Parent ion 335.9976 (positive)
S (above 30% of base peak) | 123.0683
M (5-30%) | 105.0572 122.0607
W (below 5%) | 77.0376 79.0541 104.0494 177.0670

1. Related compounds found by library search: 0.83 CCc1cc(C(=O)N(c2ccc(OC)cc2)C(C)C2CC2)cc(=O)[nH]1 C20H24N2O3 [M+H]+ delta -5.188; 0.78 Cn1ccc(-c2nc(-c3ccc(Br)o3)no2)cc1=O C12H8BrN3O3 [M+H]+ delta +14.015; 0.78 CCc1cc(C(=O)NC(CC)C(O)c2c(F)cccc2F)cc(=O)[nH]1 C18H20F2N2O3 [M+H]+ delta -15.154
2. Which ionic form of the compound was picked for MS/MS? [M+H]+
3. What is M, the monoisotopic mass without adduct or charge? 334.9906
4. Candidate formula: C13H10BrN3O3
5. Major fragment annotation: 123.0683 C7H9NO+; 122.0607 C7H8NO+; 105.0572 C7H7N+; 104.0494 C7H6N+
6. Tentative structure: CCc1cc(-c2nc(-c3ccc(Br)o3)no2)cc(=O)[nH]1
7. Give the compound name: 4-[3-(5-bromofuran-2-yl)-1,2,4-oxadiazol-5-yl]-6-ethyl-1,2-dihydropyridin-2-one
8. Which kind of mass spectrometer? Bruker timsTOF Pro 2
9. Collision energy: 40 eV
10. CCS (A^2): 174.6
